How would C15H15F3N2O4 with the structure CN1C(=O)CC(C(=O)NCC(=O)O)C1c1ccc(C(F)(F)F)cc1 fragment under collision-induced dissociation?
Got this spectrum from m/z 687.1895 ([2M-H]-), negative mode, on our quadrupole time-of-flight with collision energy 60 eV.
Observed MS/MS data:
0-5%: [168.063 [C9H8F2N-] / 256.058 / 268.059 [C13H9F3NO2-]]
5-30%: [74.024 [C2H4NO2-] / 84.045 [C4H6NO-] / 226.047 / 259.089 [C14H12FN2O2-] / 279.095 [C14H13F2N2O2-] / 299.101 [C14H14F3N2O2-]]
30-100%: [112.041 [C5H6NO2-] / 343.091 [C15H14F3N2O4-]]
